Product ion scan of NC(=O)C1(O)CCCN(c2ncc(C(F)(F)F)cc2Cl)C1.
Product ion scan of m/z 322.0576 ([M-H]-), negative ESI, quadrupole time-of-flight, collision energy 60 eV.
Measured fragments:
medium (5–30 %): 165.0450	209.0095	186.0267	174.9867 | strong (> 30 %): 159.0174	194.9947	112.0000	139.0116
Collision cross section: 167.1
